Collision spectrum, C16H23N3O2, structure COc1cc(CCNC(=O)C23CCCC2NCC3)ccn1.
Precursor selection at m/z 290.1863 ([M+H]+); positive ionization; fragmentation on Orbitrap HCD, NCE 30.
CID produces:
69.0696/39 <C5H9+>; 86.0962/7 <C5H12N+>; 97.0644/4 <C6H9O+>; 102.0910/8; 123.0549/5 <C6H7N2O+>; 128.1068/7;
151.0865/21 <C8H11N2O+>; 158.1175/23; 192.1133/5 <C10H14N3O+>; 194.1289/100 <C10H16N3O+>
